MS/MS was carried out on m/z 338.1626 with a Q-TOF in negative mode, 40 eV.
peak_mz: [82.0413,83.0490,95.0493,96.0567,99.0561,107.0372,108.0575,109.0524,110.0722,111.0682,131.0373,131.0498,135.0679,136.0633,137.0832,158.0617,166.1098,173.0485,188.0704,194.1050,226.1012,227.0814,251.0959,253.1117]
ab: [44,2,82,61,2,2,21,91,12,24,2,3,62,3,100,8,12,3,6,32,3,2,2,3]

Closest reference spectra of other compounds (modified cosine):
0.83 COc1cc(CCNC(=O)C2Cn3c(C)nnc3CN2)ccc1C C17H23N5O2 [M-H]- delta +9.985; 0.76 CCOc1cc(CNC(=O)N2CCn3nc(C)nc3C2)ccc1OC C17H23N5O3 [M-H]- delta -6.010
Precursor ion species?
[M-H]-
Empirical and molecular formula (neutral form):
C18H21N5O2
Precursor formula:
C18H20N5O2-
Which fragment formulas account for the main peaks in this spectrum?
137.0832 C6H9N4-, 135.0679 C6H7N4-, 109.0524 C4H5N4-, 96.0567 C4H6N3-, 82.0413 C3H4N3-
Give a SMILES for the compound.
CNC(=O)C1Cn2c(C)nnc2CN1Cc1c(C)oc2ccccc12
